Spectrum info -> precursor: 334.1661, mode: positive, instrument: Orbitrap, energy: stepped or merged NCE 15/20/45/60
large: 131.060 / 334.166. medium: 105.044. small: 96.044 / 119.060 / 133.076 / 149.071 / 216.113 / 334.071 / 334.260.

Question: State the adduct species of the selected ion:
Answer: [M+H]+
Question: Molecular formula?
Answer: C19H19N5O
Question: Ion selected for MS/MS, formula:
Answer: C19H20N5O+
Question: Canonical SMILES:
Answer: c1cccc2oc(N3CCN(Cc4cn5ccccc5n4)CC3)nc12
Question: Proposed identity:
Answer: 2-[4-({imidazo[1,2-a]pyridin-2-yl}methyl)piperazin-1-yl]-1,3-benzoxazole
